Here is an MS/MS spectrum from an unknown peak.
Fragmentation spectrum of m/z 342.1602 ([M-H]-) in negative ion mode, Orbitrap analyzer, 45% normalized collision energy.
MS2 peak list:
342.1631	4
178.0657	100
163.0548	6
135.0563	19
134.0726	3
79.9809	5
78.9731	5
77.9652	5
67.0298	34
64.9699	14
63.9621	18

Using [M-H]-, the arithmetic 342.1602 + 1.0073 gives 343.1675 Da for M.
5 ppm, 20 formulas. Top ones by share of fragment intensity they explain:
C14H25N5O3S -1.0 ppm, 100%
C15H18FN9 +1.6 ppm, 69%
C12H19F2N9O -1.7 ppm, 78%
C22H21N3O -2.9 ppm, 78%
C11H26FN5O4S -4.3 ppm, 90%
The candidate C14H25N5O3S wins on explained fragment intensity; error -1.0 ppm, RDBE 5.
MS2 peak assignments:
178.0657 C5H12N3O2S-, loss of C9H12N2O
163.0548 C5H11N2O2S-, loss of C9H13N3O
135.0563 C7H7N2O-, loss of C7H17N3O2S
78.9731 HNO2S-, loss of C14H23N4O
67.0298 C3H3N2-, loss of C11H21N3O3S
64.9699 HO2S-, loss of C14H23N5O
63.9621 O2S-, loss of C14H24N5O
Which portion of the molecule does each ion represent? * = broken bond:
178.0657 *NS(=O)(=O)N1CCN(C)CC1
163.0548 *S(=O)(=O)N1CCN(C)CC1
135.0563 *C(O)CC(*)Cn1cccn1
78.9731 *NS(*)(=O)=O
Everything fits O=S(=O)(NC1CC(Cn2cccn2)CC1O)N1CCN(C)CC1, a C14H25N5O3S molecule.
